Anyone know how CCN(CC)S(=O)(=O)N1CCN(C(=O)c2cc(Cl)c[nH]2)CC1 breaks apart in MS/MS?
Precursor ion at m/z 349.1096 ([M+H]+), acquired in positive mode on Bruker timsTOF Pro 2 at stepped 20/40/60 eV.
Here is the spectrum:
{"mz": [74.096,83.060,84.068,85.076,99.995,100.076,127.990,149.038,222.128,248.108], "intensity": [0.20,0.08,0.03,0.18,0.05,0.04,0.16,0.49,1.00,0.02], "ann": ["C4H12N+","C4H7N2+","C4H8N2+","C4H9N2+","C4H3ClN+","C5H10NO+","C5H3ClNO+","","C8H20N3O2S+","C9H18N3O3S+"]}
